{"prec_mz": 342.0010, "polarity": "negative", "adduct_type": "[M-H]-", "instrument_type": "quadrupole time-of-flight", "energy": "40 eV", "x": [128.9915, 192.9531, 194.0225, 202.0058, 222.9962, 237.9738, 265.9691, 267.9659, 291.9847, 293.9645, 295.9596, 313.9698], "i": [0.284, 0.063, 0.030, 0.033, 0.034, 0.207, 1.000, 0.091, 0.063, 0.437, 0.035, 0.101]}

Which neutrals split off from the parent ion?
C2H4 (ethylene) to 313.9698
Neutral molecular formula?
C14H11ClFNO4S
Q: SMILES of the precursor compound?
c1(NS(=O)(=O)c2ccc(Cl)cc2F)ccc2c(c1)OCCO2
Identity:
4-chloro-N-(2,3-dihydro-1,4-benzodioxin-6-yl)-2-fluorobenzene-1-sulfonamide
